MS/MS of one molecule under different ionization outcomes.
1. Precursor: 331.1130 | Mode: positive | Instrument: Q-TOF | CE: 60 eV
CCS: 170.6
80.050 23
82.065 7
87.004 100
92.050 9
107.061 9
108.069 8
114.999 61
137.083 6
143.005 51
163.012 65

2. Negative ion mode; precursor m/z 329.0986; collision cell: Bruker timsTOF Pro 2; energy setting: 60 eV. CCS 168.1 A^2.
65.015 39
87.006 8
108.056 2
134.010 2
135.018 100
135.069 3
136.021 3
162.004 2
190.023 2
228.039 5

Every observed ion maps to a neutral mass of 330.1057 from 331.1130 as [M+H]+, 330.1059 from 329.0986 as [M-H]-.
Formula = C12H13F3N6O2
Fragments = from the [M-H]- precursor, 228.039 C9H5F3N3O-, 135.018 C4H2F3N2-, 65.015 C3HN2-
Smiles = COC1CN(C(=O)c2cc(C(F)(F)F)n[nH]2)CC1c1c[nH]nn1
